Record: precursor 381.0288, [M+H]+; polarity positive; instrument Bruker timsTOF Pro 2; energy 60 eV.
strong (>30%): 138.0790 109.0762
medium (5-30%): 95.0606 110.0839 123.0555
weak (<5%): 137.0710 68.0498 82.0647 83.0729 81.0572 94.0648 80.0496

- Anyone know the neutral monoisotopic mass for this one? 380.0209
- The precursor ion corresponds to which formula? C14H13ClF3N2O3S+
- Main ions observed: 138.0790 C7H10N2O+; 123.0555 C6H7N2O+; 110.0839 C6H10N2+; 109.0762 C6H9N2+; 95.0606 C5H7N2+
- Note: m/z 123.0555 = C6H7N2O+
- Lost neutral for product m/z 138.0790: C7H3ClF3O2S
- What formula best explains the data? C14H12ClF3N2O3S
- Sum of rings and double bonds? 8
- Can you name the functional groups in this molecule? aniline nitrogen; sulfonamide; benzene ring; pyridine; trifluoromethyl; aryl chloride
- Structure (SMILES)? Cc1ccn(C)c(=O)c1NS(=O)(=O)c1cc(C(F)(F)F)ccc1Cl
